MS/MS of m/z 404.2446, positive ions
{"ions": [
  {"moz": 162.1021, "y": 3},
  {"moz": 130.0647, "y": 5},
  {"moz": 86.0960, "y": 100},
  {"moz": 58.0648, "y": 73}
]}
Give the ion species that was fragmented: [M+H]+
How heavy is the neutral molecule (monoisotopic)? 403.2372
Possible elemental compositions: C24H29N5O (+0.3 ppm), C21H38FNOS2 (-1.4 ppm), C24H37NS2 (+1.4 ppm), C23H33NO5 (+3.6 ppm); 27 CHNOPSFCl formulas within 5 ppm
Molecular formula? C24H29N5O
Enter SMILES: c1ccc2c(CCC(=O)Nc3ccc4c(c3)nc(C)n4CCCN(C)C)c[nH]c2c1
Which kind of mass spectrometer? Orbitrap ID-X
CE: NCE 60
